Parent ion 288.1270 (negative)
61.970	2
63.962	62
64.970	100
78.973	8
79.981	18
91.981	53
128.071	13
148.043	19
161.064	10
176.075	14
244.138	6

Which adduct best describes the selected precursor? [M-H]-
Formula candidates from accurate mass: C6H18ClF2N9 (+0.3 ppm), C14H16FN5O (+1.3 ppm), C13H23NO4S (-1.7 ppm), C10H21F2NO6 (+2.0 ppm), C11H17F2N5O2 (-2.6 ppm); 9 CHNOPSFCl formulas within 5 ppm
Which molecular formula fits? C13H23NO4S
Tentative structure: CC1CN(S(=O)(=O)CC2CCCCC2)CC1C(=O)O
Instrument: Orbitrap ID-X
CE: 60% (normalized)
